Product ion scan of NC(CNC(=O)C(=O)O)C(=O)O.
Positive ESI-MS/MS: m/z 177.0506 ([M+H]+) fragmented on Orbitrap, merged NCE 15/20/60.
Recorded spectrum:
mz,intensity,formula
42.034,51,C2H4N+
57.045,14,C2H5N2+
59.060,73,C2H7N2+
70.029,21,C3H4NO+
76.998,21,
87.055,60,C3H7N2O+
88.039,86,C3H6NO2+
95.009,9,
105.066,45,C3H9N2O2+
107.000,20,C5HNO2+
116.034,100,C4H6NO3+
131.045,14,C4H7N2O3+
160.024,18,C5H6NO5+
177.051,27,C5H9N2O5+
